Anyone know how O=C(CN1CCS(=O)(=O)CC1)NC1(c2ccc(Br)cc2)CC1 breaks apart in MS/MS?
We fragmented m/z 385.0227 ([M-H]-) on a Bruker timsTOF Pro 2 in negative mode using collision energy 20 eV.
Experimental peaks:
267.0141|100 <C11H12BrN2O->
385.0225|75 <C15H18BrN2O3S->
293.0291|24 <C13H14BrN2O->
321.0625|11 <C15H18BrN2O->
281.0111|6
295.0223|6
296.0281|4
295.0402|3
CCS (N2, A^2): 180.8
